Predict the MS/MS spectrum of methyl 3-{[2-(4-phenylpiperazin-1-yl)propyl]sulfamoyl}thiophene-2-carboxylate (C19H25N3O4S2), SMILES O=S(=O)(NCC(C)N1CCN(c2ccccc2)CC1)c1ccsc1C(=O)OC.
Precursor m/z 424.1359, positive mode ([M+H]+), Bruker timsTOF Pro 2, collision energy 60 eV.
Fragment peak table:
strong (>30%): 125.9774 204.9630 [C6H5O4S2+] 120.0812 [C8H10N+] 104.0496 [C7H6N+] 132.0813 [C9H10N+] 160.1007 [C10H12N2+] 171.9529 [C5H2NO2S2+] 98.0965 [C6H12N+] 174.9521 [C5H3O3S2+] 141.0010 [C6H5O2S+]
medium (5-30%): 77.0386 [C6H5+] 118.0655 [C8H8N+] 189.9632 [C5H4NO3S2+] 78.9850 [CH3O2S+] 84.0808 [C5H10N+] 229.9946 [C8H8NO3S2+]
Collision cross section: 200.1
